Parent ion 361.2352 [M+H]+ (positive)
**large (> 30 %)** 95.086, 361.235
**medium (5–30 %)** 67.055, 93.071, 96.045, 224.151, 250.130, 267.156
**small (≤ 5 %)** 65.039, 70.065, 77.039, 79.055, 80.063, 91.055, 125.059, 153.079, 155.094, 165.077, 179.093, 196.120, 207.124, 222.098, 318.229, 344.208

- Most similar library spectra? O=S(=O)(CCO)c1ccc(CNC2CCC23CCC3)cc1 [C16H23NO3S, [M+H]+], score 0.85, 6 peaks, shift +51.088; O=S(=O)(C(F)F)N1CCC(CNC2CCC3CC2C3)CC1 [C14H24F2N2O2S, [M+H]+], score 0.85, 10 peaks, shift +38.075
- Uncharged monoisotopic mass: 360.2274
- So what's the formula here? C18H28N6O2
- Assigned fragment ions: 318.229 C17H28N5O+; 267.156 C11H19N6O2+; 250.130 C11H16N5O2+; 224.151 C10H18N5O+; 96.045 C5H6NO+; 95.086 C7H11+; 93.071 C7H9+; 67.055 C5H7+
- NEUTRAL_LOSSES: CHNO (isocyanic acid) to 318.229
- Assigned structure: CN(Cc1cc(=O)[nH]c(N)n1)C1CCN(C(=O)NC(C2CC2)C2CC2)C1
- Which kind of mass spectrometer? Bruker timsTOF Pro 2
- Collision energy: stepped 20/40/60 eV
- Collision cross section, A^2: 184.2
